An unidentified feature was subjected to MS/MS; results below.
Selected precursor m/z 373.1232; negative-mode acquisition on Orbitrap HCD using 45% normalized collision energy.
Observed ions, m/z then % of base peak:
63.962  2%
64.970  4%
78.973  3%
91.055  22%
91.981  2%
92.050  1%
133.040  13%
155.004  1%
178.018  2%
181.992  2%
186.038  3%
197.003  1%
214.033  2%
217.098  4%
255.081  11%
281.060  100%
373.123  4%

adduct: [M-H]-
fragments: 281.060 C12H13N2O4S-; 255.081 C11H15N2O3S-; 91.055 C7H7-
formula: C19H22N2O4S
smiles: O=C(Cc1ccccc1)Nc1ccc(S(=O)(=O)NCC2CCCO2)cc1
name: 2-phenyl-N-(4-{[(tetrahydro-2-furanylmethyl)amino]sulfonyl}phenyl)acetamide
